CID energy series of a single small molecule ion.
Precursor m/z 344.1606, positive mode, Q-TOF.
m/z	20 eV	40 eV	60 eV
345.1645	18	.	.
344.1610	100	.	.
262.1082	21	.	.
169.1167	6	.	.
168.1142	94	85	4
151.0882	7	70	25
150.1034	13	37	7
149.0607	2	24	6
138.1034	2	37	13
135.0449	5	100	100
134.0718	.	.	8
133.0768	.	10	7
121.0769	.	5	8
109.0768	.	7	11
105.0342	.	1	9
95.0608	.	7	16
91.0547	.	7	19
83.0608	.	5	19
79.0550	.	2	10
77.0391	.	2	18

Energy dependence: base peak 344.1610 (C18H22N3O4+) at low CE -> 135.0449 (C8H7O2+) at high CE.
1. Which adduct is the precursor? [M+H]+
2. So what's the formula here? C18H21N3O4
3. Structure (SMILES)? Cn1nccc1C1OCCC1NC(=O)CCc1cccc2c1OCO2
